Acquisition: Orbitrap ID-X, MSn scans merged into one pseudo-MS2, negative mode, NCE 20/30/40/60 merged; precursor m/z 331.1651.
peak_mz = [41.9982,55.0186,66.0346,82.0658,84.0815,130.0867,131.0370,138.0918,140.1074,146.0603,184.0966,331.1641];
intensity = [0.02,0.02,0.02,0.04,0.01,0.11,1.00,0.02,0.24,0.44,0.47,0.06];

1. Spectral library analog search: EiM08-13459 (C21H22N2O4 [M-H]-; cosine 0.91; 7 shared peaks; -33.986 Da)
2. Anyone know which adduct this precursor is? [M-H]-
3. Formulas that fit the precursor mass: C19H25FN2S (+0.4 ppm), C18H24N2O4 (-3.7 ppm), C9H26FN6O4P (-4.0 ppm); 18 CHNOPSFCl formulas within 5 ppm
4. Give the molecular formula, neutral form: C18H24N2O4
5. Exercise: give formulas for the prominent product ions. 184.0966 C9H14NO3-, 146.0603 C9H8NO-, 131.0370 C8H5NO-
6. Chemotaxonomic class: Carboxylic acids and derivatives / Amino acids, peptides, and analogues
7. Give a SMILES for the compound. COc1cccc2ccn(CCC(=O)NC(CC(C)C)C(=O)O)c12
